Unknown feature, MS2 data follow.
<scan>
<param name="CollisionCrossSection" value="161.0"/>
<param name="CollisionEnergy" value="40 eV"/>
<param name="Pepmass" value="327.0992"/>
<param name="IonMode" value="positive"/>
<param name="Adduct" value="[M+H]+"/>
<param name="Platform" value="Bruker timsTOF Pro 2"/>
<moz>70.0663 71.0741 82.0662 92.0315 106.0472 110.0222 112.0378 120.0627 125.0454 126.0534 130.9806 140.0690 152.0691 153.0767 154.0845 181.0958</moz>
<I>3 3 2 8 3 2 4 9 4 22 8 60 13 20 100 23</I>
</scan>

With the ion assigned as [M+H]+, the free molecule has mass 327.0992 - 1.0073 = 326.0919.
Of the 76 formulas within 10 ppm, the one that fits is C12H17F3N2O3S (+2.2 ppm, RDBE 4).
Peak-by-peak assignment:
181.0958 C7H12F3N2+, loss of C5H6O3S
154.0845 C6H11F3N+, loss of C6H7NO3S
152.0691 C6H9F3N+, loss of C6H9NO3S
140.0690 C5H9F3N+, loss of C7H9NO3S
130.9806 C4H3O3S+, loss of C8H15F3N2
126.0534 C4H7F3N+, loss of C8H11NO3S
120.0627 C5H8F2N+, loss of C7H10FNO3S
112.0378 C3H5F3N+, loss of C9H13NO3S
92.0315 C3H4F2N+, loss of C9H14FNO3S
Candidate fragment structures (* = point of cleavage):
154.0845 *C(C)N(CC(F)(F)F)C(*)C
152.0691 *C(C)N(CC(F)(F)F)C(*)C
130.9806 *S(=O)(=O)c1ccoc1
Match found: C12H17F3N2O3S / CC1CN(S(=O)(=O)c2ccoc2)CC(C)N1CC(F)(F)F
